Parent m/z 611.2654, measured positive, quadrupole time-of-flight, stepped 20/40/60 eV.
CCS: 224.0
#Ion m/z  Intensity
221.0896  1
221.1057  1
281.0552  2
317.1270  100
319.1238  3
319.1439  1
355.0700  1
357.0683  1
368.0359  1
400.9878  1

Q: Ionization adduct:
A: [2M+Na]+
Q: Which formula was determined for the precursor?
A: C30H38F2N4NaO6+
Q: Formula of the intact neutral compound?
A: C15H19FN2O3
Q: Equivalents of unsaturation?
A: 7
Q: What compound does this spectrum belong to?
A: N-{[3-fluoro-4-(hydroxymethyl)phenyl]methyl}-3-methyl-6-oxopiperidine-3-carboxamide
Q: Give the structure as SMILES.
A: N1CC(C)(C(=O)NCc2ccc(CO)c(F)c2)CCC1=O
